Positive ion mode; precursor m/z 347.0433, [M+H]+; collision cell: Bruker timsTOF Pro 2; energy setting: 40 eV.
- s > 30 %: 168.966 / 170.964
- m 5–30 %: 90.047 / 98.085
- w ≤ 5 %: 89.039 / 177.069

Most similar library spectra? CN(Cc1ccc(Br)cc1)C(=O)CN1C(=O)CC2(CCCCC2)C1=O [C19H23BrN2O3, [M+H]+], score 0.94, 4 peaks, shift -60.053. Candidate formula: C13H19BrN2O2S. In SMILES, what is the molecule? CS(=O)(=O)N1CCCN(Cc2ccc(Br)cc2)CC1.
